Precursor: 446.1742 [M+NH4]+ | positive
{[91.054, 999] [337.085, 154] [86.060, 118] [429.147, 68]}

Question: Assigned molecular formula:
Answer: C22H24N2O5S
Question: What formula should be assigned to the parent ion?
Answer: C22H28N3O5S+
Question: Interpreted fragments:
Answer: 429.147 C22H25N2O5S+, 337.085 C15H17N2O5S+, 91.054 C7H7+, 86.060 C4H8NO+
Question: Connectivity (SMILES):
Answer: c12ccccc1S(=O)(=O)N(CC)C(C(=O)N1CCOCC1)=C2OCc1ccccc1
Question: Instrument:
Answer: Orbitrap ID-X
Question: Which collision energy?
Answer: 20% (normalized)
